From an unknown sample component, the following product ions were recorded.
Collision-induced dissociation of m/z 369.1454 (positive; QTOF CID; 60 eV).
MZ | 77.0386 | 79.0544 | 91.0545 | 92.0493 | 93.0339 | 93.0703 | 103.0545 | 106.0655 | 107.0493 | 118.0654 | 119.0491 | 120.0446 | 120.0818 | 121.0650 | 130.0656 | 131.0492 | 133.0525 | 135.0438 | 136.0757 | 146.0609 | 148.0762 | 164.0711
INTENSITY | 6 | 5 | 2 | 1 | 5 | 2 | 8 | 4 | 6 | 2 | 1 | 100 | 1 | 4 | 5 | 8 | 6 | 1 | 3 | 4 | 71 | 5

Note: [M+H]+ assumed; M = 369.1454 - 1.0073 = 368.1381 Da.
Accurate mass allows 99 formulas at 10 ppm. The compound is C20H20N2O5 (+2.4 ppm, 12 rings plus double bonds).
Fragments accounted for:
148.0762 C9H10NO+, loss of C11H11NO4
133.0525 C8H7NO+, loss of C12H14NO4
131.0492 C9H7O+, loss of C11H14N2O4
120.0446 C7H6NO+, loss of C13H15NO4
107.0493 C7H7O+, loss of C13H14N2O4
103.0545 C8H7+, loss of C12H14N2O5
77.0386 C6H5+, loss of C14H16N2O5; phenyl
Compound: CC1Oc2ccccc2N(CCC(=O)NC(C(=O)O)c2ccccc2)C1=O; Formula: C20H20N2O5
